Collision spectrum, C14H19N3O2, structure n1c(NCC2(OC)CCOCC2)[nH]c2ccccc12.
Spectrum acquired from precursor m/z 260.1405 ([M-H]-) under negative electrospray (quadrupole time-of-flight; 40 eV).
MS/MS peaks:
major (over 30%): 198.1040	182.0725	131.0492
moderate (5 to 30%): 228.1144	210.1036	196.0882	144.0570	142.0412
